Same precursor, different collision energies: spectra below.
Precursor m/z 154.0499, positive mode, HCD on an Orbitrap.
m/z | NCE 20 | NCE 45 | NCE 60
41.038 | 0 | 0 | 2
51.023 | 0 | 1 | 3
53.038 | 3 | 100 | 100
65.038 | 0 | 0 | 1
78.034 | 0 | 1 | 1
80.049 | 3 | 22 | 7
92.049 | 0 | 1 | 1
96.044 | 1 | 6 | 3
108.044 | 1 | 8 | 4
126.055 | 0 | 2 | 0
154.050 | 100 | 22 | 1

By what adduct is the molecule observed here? [M+H]+
Anyone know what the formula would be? C7H7NO3
Proposed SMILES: O=C(O)c1coc(C2CC2)n1
Name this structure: 2-cyclopropyl-1,3-oxazole-4-carboxylic acid
